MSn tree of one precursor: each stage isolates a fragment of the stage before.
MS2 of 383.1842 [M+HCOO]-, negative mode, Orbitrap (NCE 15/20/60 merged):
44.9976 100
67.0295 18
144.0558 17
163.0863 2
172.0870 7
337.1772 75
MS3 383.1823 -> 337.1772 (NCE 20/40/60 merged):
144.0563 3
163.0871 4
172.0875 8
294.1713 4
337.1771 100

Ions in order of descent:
C19H23N6O3- -(CH2O2)-> C18H21N6O-
Formula	C18H22N6O
Smiles	N(Cc1ccc(-n2ccnc2)nc1)C(=O)CCc1c(C)nn(C)c1C
